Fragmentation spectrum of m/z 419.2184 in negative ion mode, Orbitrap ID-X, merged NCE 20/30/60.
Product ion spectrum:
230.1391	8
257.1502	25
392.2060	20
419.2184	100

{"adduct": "[M-H]-", "candidate_formulas": "C24H37O2PS (+1.2 ppm), C21H27F3N6 (+1.8 ppm), C28H30F2O (-1.9 ppm), C12H34Cl2N10O2 (+3.2 ppm), C23H28N6O2 (-4.0 ppm); 47 CHNOPSFCl formulas within 5 ppm", "formula": "C23H28N6O2", "fragments": "392.2060 C22H26N5O2-; 257.1502 C13H17N6-; 230.1391 C12H16N5-", "smiles": "COc1ccc(CCC(=O)Nc2cnn(-c3ncncc3N3CCC(C)CC3)c2)cc1", "name": "3-(4-METHOXYPHENYL)-N-{1-[5-(4-METHYLPIPERIDIN-1-YL)PYRIMIDIN-4-YL]-1H-PYRAZOL-4-YL}PROPANAMIDE"}
